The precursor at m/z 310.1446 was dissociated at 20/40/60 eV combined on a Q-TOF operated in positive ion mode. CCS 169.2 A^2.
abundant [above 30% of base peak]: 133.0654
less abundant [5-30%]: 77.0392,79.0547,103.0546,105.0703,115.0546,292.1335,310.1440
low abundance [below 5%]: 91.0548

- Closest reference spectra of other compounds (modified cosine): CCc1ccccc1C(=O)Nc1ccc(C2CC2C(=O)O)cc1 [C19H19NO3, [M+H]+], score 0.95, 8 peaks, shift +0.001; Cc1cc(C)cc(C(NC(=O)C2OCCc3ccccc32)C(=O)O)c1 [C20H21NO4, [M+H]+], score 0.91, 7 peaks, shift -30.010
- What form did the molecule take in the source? [M+H]+
- Best-fit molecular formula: C19H19NO3
- Any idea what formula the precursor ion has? C19H20NO3+
- Key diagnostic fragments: 91.0548 = benzyl/tropylium; 77.0392 = phenyl
- Substructures: carboxylic acid, amide, benzene ring
- Propose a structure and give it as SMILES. C(=O)(c1ccccc1CC)N1CCc2cccc(C(=O)O)c2C1
